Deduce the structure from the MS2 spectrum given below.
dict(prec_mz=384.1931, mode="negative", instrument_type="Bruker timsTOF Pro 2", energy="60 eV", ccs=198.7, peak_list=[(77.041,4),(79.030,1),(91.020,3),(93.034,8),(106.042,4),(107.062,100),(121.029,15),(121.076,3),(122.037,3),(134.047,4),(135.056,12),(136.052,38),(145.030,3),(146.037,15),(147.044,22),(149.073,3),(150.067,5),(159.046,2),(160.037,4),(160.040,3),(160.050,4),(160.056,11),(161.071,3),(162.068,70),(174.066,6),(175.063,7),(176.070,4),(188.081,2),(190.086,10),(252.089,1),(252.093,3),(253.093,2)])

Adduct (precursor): [M-H]-. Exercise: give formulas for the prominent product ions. 162.068 C8H8N3O-, 160.056 C10H8O2-, 146.037 C7H4N3O-, 136.052 C6H6N3O-, 135.056 C7H7N2O-, 121.029 C7H5O2-, 107.062 C6H7N2-, 93.034 C6H5O-. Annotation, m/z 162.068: C8H8N3O-. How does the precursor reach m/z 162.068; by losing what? C13H18O3. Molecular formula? C21H27N3O4. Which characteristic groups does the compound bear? amide, methoxy, benzene ring, pyrazole. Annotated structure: [nH]1nc(C(=O)N2CC(Cc3cc(OC)cc(OC)c3)C2)c2c1C(C)OC(C)C2.
